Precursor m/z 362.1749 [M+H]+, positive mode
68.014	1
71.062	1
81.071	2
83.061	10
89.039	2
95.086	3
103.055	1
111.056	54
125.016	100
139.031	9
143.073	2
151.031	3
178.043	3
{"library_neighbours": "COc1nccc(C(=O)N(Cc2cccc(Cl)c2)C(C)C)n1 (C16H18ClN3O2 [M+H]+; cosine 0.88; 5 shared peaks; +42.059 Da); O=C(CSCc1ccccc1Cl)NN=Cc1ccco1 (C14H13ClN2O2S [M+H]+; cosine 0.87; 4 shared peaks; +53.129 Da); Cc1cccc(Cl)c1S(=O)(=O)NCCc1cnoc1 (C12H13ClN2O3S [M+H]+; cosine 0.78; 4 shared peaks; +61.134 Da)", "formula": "C18H24ClN5O", "fragments": "178.043 C10H9ClN+, 139.031 C8H8Cl+, 125.016 C7H6Cl+, 95.086 C7H11+", "diagnostic_ions": "125.016 = chlorobenzyl", "smiles": "NCCn1cc(C(=O)NCC2(c3ccc(Cl)cc3)CCCCC2)nn1", "instrument": "Bruker timsTOF Pro 2", "collision_energy": "40 eV", "ccs": "187.9"}
